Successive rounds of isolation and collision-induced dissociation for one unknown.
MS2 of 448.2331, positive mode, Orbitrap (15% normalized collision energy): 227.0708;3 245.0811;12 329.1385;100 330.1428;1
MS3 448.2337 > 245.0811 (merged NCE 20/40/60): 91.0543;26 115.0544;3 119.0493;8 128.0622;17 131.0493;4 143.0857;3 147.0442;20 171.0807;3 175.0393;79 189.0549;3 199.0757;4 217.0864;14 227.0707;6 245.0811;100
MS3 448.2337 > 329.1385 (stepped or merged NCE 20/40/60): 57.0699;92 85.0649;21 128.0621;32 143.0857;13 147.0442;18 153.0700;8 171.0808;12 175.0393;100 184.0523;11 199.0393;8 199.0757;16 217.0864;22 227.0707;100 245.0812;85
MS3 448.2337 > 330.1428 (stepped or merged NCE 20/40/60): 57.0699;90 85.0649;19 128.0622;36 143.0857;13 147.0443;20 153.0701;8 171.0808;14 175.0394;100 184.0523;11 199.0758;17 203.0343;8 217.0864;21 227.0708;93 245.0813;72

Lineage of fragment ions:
C24H34NO7+ -(C10H21NO3)-> C14H13O4+
C24H34NO7+ -(C5H13NO2)-> C19H21O5+
Q: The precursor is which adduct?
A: [M+NH4]+
Q: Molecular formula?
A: C24H30O7
Q: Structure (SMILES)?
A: CC(C)CC(=O)OC1c2c(ccc3ccc(=O)oc23)OC(C)(C)C1OC(=O)CC(C)C
Q: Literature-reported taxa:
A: Glehnia littoralis
